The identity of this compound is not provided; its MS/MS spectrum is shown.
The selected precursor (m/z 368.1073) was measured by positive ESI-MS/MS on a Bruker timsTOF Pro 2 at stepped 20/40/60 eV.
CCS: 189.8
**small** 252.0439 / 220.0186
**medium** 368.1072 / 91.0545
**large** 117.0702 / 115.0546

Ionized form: [M+H]+
Ion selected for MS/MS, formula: C19H18N3O3S+
Determine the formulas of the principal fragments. 117.0702 C9H9+, 115.0546 C9H7+, 91.0545 C7H7+
m/z 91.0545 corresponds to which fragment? C7H7+
Provide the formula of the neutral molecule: C19H17N3O3S
RDBE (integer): 13
Can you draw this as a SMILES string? COC(=O)c1cc(C)nc2nc(SCC=Cc3ccccc3)[nH]c(=O)c12
Give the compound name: methyl 7-methyl-4-oxo-2-[(3-phenylprop-2-en-1-yl)sulfanyl]-3H,4H-pyrido[2,3-d]pyrimidine-5-carboxylate
